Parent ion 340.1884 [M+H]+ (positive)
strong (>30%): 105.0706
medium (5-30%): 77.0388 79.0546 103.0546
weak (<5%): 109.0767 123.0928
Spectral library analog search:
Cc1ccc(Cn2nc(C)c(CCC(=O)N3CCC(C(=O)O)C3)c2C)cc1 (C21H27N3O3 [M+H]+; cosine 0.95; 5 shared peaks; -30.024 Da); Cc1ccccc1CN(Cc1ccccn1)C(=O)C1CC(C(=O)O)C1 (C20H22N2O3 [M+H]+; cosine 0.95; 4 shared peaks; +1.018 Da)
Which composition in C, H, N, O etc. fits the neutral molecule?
C17H21N7O
Give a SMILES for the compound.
Cc1ccc(Cn2nc(C)c(CCC(=O)Nc3nnn[nH]3)c2C)cc1
MS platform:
Bruker timsTOF Pro 2
Collision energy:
60 eV
Collision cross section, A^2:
178.6
